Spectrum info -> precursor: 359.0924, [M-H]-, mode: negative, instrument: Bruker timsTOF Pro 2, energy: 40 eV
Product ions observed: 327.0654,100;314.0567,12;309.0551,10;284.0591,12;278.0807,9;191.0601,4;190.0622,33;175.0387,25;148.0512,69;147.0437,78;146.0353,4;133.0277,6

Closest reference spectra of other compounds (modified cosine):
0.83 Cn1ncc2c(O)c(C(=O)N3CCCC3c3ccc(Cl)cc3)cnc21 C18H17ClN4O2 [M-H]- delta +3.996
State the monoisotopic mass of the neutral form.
360.0989
Possible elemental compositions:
C17H17ClN4O3 (+2.1 ppm), C15H14ClFN8 (-4.8 ppm), C13H18F5N2O2P (-8.1 ppm); 121 CHNOPSFCl formulas within 10 ppm
What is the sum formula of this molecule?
C17H17ClN4O3
Name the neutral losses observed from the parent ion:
CH4O (methanol) to 327.0654
Substructures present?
amide, methoxy, benzene ring, pyridine, pyrazole, aryl chloride
Enter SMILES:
c1cc(Cl)ccc1C(COC)NC(=O)c1cnc2c(cnn2C)c1O
Which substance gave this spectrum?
N-[1-(4-chlorophenyl)-2-methoxyethyl]-4-hydroxy-1-methyl-1H-pyrazolo[3,4-b]pyridine-5-carboxamide
